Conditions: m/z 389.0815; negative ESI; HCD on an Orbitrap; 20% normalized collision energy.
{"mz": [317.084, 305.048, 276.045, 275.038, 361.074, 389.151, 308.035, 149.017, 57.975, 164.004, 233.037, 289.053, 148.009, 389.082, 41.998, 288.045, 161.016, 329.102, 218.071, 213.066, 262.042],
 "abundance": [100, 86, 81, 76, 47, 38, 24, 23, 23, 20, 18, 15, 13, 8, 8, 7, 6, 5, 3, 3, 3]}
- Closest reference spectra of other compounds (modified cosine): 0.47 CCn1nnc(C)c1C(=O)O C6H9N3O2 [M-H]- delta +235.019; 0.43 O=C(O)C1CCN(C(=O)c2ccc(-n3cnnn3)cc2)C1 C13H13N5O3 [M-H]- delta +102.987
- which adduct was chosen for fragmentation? [M-H]-
- Neutral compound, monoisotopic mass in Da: 390.0899
- Top-ranked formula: C19H14N6O2S
- For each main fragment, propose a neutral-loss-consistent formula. 149.017 C7H5N2S-; 148.009 C7H4N2S-
- Which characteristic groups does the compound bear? ester, benzene ring, imidazole, pyrimidine
- Which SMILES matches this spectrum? CCOC(=O)c1nnn2c1nc(Sc1nc3ccccc3[nH]1)c1ccccc12
- Identify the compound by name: ethyl 5-(1H-benzimidazol-2-ylsulfanyl)[1,2,3]triazolo[1,5-a]quinazoline-3-carboxylate
